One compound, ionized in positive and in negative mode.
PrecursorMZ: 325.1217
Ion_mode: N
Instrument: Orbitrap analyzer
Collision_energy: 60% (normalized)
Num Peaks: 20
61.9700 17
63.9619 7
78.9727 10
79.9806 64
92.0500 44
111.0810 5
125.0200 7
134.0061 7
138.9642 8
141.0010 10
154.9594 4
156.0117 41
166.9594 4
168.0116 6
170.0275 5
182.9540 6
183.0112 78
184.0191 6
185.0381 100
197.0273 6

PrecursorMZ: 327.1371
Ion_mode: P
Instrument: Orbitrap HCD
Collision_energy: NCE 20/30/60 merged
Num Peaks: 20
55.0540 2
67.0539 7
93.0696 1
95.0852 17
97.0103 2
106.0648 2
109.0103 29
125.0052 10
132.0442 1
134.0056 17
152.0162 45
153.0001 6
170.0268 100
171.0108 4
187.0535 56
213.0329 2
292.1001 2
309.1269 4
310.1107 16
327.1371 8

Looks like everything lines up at 326.1290 from 325.1217 as [M-H]-; 326.1298 from 327.1371 as [M+H]+ neutral.
Molecular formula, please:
C15H22N2O4S
Write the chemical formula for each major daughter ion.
from the [M+H]+ precursor, 187.0535 C7H11N2O2S+; 170.0268 C7H8NO2S+; 152.0162 C7H6NOS+; 109.0103 C6H5S+; 95.0852 C7H11+
SMILES:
C(=O)(NCc1ccccc1S(N)(=O)=O)C(O)C1CCCCC1
